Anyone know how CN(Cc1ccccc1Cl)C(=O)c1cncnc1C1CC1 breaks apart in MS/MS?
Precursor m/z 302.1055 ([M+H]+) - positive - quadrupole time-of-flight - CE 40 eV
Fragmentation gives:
89.039 36
92.050 55
94.066 52
107.061 25
119.061 122
121.076 57
122.061 42
125.016 999
131.061 53
147.056 105
148.052 82
149.072 145
154.043 53
162.067 580
176.082 83
209.071 29
Ion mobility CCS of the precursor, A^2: 166.5
